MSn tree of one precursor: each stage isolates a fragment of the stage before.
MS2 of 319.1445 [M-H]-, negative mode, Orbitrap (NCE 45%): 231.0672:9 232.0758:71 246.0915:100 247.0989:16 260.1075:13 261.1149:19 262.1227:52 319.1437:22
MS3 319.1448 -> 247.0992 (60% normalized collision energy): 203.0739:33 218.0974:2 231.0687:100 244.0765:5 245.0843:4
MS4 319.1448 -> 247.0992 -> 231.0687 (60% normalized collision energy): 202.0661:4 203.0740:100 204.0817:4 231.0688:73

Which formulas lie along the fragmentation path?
C20H19N2O2- -(C3H6NO)-> C17H13NO- -(CH4)-> C16H9NO-
Formula: C20H20N2O2
Smiles: c1c(OC)cccc1-c1[nH]c2ccccc2c1C1CCC(=O)N1C
